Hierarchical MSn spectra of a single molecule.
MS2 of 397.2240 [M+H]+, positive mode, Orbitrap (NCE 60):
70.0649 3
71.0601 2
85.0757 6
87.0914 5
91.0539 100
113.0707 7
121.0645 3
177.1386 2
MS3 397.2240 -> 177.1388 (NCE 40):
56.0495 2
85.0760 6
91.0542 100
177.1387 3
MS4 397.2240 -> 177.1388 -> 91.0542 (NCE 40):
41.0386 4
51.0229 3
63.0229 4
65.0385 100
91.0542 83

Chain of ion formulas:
C22H29N4O3+ -(C11H12N2O3)-> C11H17N2+ -(C4H10N2)-> C7H7+
Predicted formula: C22H28N4O3. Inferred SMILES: COc1cccc(CNC(=O)N2CCN(C(=O)N(C)Cc3ccccc3)CC2)c1.
